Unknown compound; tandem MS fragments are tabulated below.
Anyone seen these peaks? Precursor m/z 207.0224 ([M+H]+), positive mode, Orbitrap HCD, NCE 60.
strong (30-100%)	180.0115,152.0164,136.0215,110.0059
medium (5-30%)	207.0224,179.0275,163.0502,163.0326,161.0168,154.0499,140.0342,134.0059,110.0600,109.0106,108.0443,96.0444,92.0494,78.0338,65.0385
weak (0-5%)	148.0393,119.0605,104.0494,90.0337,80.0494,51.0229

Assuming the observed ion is [M+H]+, M is 207.0224 - 1.0073 = 206.0151 Da.
The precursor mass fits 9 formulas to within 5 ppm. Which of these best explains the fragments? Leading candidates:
C9H6N2O2S +0.6 ppm, 89%
C4H9F2O5P -2.1 ppm, 2%
C8H8ClFO3 +2.5 ppm, 2%
C7H8FO4P +3.4 ppm, 2%
C6H7FN2O3S -4.9 ppm, 32%
m/z 161.0168 -> C8H5N2S+ (from C9H6N2O2S); no match within C6H7FN2O3S.
The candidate C9H6N2O2S wins on explained fragment intensity; error +0.6 ppm, RDBE 8.
Given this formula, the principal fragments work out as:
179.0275 C8H7N2OS+, loss of carbon monoxide (CO)
163.0326 C8H7N2S+, loss of carbon dioxide (CO2)
161.0168 C8H5N2S+, loss of formic acid (or H2O + CO) (CH2O2)
108.0443 C6H6NO+, loss of C3HNOS
96.0444 C5H6NO+, loss of C4HNOS
80.0494 C5H6N+, loss of C4HNO2S
78.0338 C5H4N+, loss of C4H3NO2S
Structure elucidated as O=C(O)c1ccc(-c2cscn2)nc1; its formula is C9H6N2O2S.
